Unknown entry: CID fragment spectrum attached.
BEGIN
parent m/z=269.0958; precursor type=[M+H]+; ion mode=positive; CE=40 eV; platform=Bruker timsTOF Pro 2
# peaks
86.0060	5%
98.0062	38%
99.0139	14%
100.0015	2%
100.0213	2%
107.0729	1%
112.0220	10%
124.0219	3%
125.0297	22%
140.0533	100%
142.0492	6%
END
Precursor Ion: C12H17N2O3S+
Formula: C12H16N2O3S
Smiles: CCC(C)(NC(=O)C1CC1C(=O)O)c1nccs1
